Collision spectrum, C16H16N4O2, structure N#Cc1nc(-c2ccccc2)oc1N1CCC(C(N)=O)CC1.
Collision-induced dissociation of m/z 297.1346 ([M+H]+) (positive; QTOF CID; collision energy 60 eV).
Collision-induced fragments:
77.039 100 C6H5+
82.065 3 C5H8N+
89.039 7
104.049 2
105.034 40
116.050 7 C8H6N+
141.045 6 C9H5N2+
CCS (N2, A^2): 172.0
